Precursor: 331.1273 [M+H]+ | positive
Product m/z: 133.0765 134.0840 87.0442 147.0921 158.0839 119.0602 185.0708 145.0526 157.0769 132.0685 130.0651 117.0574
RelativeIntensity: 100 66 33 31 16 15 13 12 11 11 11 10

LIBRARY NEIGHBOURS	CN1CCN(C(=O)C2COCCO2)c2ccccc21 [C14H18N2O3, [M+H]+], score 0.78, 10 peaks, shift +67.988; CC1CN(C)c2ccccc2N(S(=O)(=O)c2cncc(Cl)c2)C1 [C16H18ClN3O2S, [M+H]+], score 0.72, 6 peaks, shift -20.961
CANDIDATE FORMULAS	C11H19N6O4P (-1.6 ppm), C15H17F3N2O3 (+2.7 ppm), C9H22N4O7S (-2.7 ppm); 66 CHNOPSFCl formulas within 10 ppm
FORMULA	C15H17F3N2O3
FRAGMENTS	185.0708 C11H9N2O+; 158.0839 C10H10N2+; 147.0921 C9H11N2+; 145.0526 C9H7NO+; 134.0840 C8H10N2+; 133.0765 C8H9N2+; 132.0685 C8H8N2+; 87.0442 C4H7O2+
SMILES	O=C(C1COCCO1)N1CCN(CC(F)(F)F)c2ccccc21
INSTRUMENT	Bruker timsTOF Pro 2
COLLISION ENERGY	60 eV
CCS	165.5
